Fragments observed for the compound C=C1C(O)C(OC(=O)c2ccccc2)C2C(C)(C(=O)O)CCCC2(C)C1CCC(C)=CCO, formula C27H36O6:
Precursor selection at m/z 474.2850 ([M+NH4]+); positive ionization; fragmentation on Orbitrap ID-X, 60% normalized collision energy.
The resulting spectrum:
81.0696  0.497 <C6H9+>, 93.0696  0.550 <C7H9+>, 95.0852  0.420 <C7H11+>, 105.0333  0.833 <C7H5O+>, 105.0696  0.506 <C8H9+>, 107.0853  0.517 <C8H11+>, 109.1010  0.571 <C8H13+>, 119.0854  0.383 <C9H11+>, 131.0854  0.322 <C10H11+>, 143.0855  0.362 <C11H11+>, 145.1012  0.416 <C11H13+>, 155.0855  0.395 <C12H11+>, 157.1012  0.330 <C12H13+>, 159.1168  0.421 <C12H15+>, 169.1014  0.451 <C13H13+>, 171.1171  0.418 <C13H15+>, 173.1327  0.337 <C13H17+>, 183.1172  0.350 <C14H15+>, 197.1327  1.000 <C15H17+>, 211.1483  0.316 <C16H19+>
